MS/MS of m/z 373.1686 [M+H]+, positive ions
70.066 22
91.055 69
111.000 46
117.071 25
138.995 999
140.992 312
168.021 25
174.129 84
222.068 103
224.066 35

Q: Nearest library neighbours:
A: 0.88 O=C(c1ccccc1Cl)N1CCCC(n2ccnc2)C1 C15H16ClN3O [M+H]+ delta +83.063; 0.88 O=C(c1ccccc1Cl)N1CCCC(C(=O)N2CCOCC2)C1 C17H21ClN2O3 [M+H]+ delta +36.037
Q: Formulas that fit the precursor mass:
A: C15H29FO7S (-1.3 ppm), C21H25ClN2O2 (+2.3 ppm), C20H25N2O3P (+2.8 ppm), C18H29Cl2F3 (+4.0 ppm), C11H20F4N8O2 (-8.6 ppm); 82 CHNOPSFCl formulas within 10 ppm
Q: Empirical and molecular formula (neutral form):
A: C21H25ClN2O2
Q: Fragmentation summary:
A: 222.068 C12H13ClNO+; 174.129 C12H16N+; 138.995 C7H4ClO+
Q: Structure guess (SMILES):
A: O=C(c1ccccc1Cl)N1CCC(NCC(O)Cc2ccccc2)CC1
Q: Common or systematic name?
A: (2S)-1-{[1-(2-chlorobenzoyl)piperidin-4-yl]amino}-3-phenylpropan-2-ol
Q: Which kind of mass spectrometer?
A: Bruker timsTOF Pro 2
Q: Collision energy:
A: 40 eV
Q: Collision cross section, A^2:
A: 187.0
